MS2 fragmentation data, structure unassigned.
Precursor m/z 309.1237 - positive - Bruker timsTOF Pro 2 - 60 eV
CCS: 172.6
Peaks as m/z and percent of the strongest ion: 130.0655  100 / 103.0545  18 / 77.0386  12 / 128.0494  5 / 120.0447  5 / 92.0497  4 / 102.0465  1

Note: [M+H]+ assumed; M = 309.1237 - 1.0073 = 308.1164 Da.
A 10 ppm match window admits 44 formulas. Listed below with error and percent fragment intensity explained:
C18H16N2O3 +1.1 ppm, 100%
C11H16N8OS -1.2 ppm, 100%
C16H13FN6 -7.0 ppm, 100%
Fragment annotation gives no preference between C18H16N2O3 and C16H13FN6; C18H16N2O3 is the formula (+1.1 ppm, RDBE 12).
Consistent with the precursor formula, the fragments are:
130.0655 C9H8N+, loss of C9H9NO3; indolylmethyl (quinolinium)
128.0494 C9H6N+, loss of C9H11NO3
120.0447 C7H6NO+, loss of C11H11NO2
92.0497 C6H6N+, loss of C12H11NO3
77.0386 C6H5+, loss of C12H12N2O3; phenyl
What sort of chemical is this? Benzene and substituted derivatives
Structure: COC(=O)c1ccccc1NC(=O)Cc1c[nH]c2ccccc12 (C18H16N2O3).
